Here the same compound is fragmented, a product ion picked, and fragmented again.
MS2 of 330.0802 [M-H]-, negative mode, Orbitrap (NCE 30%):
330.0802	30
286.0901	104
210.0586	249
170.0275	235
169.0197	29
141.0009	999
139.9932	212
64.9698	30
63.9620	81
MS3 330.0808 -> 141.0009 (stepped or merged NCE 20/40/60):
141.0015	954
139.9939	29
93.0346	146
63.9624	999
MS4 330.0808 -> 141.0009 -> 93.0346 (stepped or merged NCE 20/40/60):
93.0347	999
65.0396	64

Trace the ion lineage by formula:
C17H16NO4S- -(C11H11NO2)-> C6H5O2S- -(OS)-> C6H5O-
Write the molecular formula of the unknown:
C17H17NO4S
Which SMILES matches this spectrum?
CN(C1CCc2ccccc21)S(=O)(=O)c1ccc(C(=O)O)cc1
